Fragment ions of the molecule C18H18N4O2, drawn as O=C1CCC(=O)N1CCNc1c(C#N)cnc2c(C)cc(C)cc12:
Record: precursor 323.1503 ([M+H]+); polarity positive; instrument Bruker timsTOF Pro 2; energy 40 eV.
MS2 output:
98.060 30
126.056 100
198.103 40
210.103 5
211.110 7
224.119 4
306.124 6
323.151 6
Collision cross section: 179.2
